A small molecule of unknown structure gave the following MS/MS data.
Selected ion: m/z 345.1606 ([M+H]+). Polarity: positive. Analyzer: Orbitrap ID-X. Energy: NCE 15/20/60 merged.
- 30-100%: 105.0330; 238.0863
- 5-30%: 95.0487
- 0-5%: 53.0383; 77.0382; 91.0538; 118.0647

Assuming [M+H]+, subtracting the adduct gives 345.1606 - 1.0073 = 344.1533 Da for the neutral.
5 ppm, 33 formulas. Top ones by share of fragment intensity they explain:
C19H21FN2O3 -0.9 ppm, 100%
C22H20N2O2 +2.5 ppm, 100%
C12H18F2N8O2 +3.6 ppm, 100%
Rather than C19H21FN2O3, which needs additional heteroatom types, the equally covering C22H20N2O2 is selected (+2.5 ppm, RDBE 14).
How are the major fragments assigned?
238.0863 C15H12NO2+, loss of C7H9N
105.0330 C7H5O+, loss of C15H16N2O; benzoyl
Substructures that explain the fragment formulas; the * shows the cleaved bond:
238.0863 *C(=O)c1ccccc1N(C)C(=O)c1ccccc1
105.0330 *C(=O)c1ccccc1
Identified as 2-[benzoyl(methyl)amino]-N-benzylbenzamide (C22H20N2O2); SMILES: CN(C(=O)c1ccccc1)c1ccccc1C(=O)NCc1ccccc1
